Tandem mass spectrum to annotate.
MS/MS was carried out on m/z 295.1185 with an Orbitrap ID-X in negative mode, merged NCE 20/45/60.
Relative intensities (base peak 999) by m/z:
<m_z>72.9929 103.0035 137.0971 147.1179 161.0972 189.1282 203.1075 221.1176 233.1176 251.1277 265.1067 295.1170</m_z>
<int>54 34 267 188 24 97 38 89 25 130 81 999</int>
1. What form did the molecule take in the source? [M-H]-
2. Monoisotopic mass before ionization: 296.1260
3. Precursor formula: C15H19O6-
4. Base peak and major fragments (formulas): 251.1277 C14H19O4-; 147.1179 C11H15-; 137.0971 C9H13O-
5. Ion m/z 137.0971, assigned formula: C9H13O-
6. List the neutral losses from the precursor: CO2 (carbon dioxide) to 251.1277
7. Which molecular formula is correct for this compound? C15H20O6
8. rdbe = 6
9. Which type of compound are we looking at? Prenol lipids / Terpene lactones
10. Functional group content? carboxylic acid; lactone; alcohol
11. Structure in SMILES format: CC1(C)CC2C=C(C(=O)O)C3COC(=O)C(O)(CO)C23C1
